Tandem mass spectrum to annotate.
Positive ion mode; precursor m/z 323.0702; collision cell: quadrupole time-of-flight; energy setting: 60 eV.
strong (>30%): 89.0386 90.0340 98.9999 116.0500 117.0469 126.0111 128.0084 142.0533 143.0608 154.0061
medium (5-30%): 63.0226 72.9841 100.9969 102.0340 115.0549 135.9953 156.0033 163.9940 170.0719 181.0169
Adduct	[M+H]+
Formula	C17H11ClN4O
Smiles	c1c(Cl)ccc2c(Oc3ccc(-n4cccn4)cc3)ncnc12
Name	7-chloro-4-[4-(1H-pyrazol-1-yl)phenoxy]quinazoline
